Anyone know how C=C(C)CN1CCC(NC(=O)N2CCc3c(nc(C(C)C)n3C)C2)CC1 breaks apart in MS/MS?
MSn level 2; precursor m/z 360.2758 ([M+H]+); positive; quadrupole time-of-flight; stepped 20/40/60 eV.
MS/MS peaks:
<mz_array>82.065 122.085 125.071 135.090 136.110 137.071 138.128 139.123 150.116 151.124 163.124 180.150 181.134 206.130 210.160 360.277</mz_array>
<intensity_array>6 8 22 7 8 6 15 5 8 35 12 70 76 44 3 100</intensity_array>
<annotation>"C5H8N+" "C7H10N2+" "C6H9N2O+" "C8H11N2+" "" "C7H9N2O+" "C9H16N+" "C8H15N2+" "C9H14N2+" "C9H15N2+" "C10H15N2+" "C10H18N3+" "C10H17N2O+" "C11H16N3O+" "C11H20N3O+" "C20H34N5O+"</annotation>
